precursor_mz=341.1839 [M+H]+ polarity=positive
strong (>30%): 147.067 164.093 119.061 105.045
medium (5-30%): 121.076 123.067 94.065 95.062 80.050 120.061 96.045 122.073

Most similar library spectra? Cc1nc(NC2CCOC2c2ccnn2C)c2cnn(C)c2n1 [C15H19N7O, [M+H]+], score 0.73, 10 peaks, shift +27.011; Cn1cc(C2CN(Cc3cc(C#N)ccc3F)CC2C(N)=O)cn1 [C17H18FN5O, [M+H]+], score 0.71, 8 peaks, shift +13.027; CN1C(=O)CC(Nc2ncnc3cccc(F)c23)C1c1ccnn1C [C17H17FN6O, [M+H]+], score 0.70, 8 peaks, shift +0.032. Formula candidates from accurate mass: C13H21FN8O2 (-1.5 ppm), C16H20N8O (+1.8 ppm), C11H20F4N8 (+5.6 ppm), C12H26ClFN6O2 (-6.9 ppm); 41 CHNOPSFCl formulas within 10 ppm. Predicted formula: C16H20N8O. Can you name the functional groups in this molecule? lactam, pyrazole, pyrimidine. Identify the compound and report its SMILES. Cc1nc(NC2CC(=O)N(C)C2c2ccnn2C)c2cnn(C)c2n1. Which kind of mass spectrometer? Bruker timsTOF Pro 2. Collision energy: 60 eV. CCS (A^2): 183.4.
